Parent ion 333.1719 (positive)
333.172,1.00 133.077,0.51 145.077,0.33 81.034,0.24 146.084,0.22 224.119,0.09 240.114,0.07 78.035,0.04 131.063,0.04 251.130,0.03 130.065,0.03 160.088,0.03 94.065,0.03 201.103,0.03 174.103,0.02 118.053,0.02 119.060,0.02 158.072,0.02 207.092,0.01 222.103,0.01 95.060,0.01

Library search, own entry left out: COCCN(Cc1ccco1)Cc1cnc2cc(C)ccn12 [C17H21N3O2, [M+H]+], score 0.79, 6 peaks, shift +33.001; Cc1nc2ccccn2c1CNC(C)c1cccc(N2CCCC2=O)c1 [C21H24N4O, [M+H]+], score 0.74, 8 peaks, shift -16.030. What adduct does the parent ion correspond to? [M+H]+. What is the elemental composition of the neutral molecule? C20H20N4O. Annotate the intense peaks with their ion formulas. 251.130 C15H15N4+, 240.114 C14H14N3O+, 224.119 C14H14N3+, 146.084 C9H10N2+, 145.077 C9H9N2+, 133.077 C8H9N2+, 81.034 C5H5O+, 78.035 C5H4N+. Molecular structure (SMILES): n1c(C)c(CN(Cc2cccnc2)Cc2ccco2)n2ccccc12. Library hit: [(furan-2-yl)methyl]({2-methylimidazo[1,2-a]pyridin-3-yl}methyl)[(pyridin-3-yl)methyl]amine. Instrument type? Bruker timsTOF Pro 2. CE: 20/40/60 eV combined. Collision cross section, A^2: 171.6.
